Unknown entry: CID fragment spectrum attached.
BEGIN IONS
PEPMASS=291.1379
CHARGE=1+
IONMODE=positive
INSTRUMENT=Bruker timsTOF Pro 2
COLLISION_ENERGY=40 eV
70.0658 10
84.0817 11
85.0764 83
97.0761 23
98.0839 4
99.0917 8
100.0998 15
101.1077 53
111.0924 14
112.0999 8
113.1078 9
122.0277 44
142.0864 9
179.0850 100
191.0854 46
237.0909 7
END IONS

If [M+H]+ is correct, the neutral compound is 291.1379 - 1.0073 = 290.1306 Da.
Accurate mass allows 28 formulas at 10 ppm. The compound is C12H22N2O4S (+2.1 ppm, 3 rings plus double bonds).
MS2 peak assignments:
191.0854 C7H15N2O2S+, loss of C5H8O2
179.0850 C6H15N2O2S+, loss of C6H8O2
122.0277 C3H8NO2S+, loss of C9H15NO2
101.1077 C5H13N2+, loss of C7H10O4S
97.0761 C5H9N2+, loss of C7H14O4S
This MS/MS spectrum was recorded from N1(S(C)(=O)=O)CCN(C(=O)COCC2CC2)CC1C, which has the formula C12H22N2O4S.
